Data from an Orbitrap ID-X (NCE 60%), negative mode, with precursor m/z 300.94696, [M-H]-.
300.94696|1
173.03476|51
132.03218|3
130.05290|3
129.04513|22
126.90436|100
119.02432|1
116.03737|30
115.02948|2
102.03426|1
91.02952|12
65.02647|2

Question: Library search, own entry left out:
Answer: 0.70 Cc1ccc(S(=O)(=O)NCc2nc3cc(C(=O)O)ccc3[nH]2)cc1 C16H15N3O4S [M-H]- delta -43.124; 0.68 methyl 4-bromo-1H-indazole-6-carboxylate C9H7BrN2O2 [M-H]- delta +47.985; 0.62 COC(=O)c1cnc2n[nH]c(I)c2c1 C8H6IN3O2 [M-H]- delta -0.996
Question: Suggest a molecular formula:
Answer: C9H7IN2O2
Question: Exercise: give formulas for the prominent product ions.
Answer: 173.03476 C9H5N2O2-, 126.90436 I-, 116.03737 C7H4N2-
Question: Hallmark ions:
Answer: 126.90436 = iodide
Question: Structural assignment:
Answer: c1(C(=O)OC)cc2[nH]ncc2cc1I
